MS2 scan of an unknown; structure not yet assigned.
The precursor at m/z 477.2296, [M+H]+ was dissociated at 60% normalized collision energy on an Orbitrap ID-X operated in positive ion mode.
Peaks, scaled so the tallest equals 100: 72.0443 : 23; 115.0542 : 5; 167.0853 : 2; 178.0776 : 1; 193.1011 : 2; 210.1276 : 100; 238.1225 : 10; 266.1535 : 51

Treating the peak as [M+H]+ leaves a neutral of 477.2296 - 1.0073 = 476.2223 Da.
Mass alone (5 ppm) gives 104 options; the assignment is C29H33ClN2O2, error -1.5 ppm, RDBE 14.
Which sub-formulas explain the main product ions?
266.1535 C18H20NO+, loss of C11H14ClNO
238.1225 C16H16NO+, loss of C13H18ClNO
210.1276 C15H16N+, loss of C14H18ClNO2
115.0542 C9H7+, loss of C20H27ClN2O2
72.0443 C3H6NO+, loss of C26H28ClNO
Cleavage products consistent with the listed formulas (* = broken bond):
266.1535 *CCC(C(=O)N(C)C)(c1ccccc1)c1ccccc1
238.1225 *C(C(=O)N(C)C)(c1ccccc1)c1ccccc1
72.0443 *C(=O)N(C)C
Molecule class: Diphenylmethanes
Name: loperamide; Formula: C29H33ClN2O2; SMILES: CN(C)C(=O)C(CCN1CCC(O)(c2ccc(Cl)cc2)CC1)(c1ccccc1)c1ccccc1
